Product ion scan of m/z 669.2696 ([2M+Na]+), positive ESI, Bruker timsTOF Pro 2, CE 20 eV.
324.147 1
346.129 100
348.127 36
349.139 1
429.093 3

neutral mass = 323.1401
formula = C16H22ClN3O2
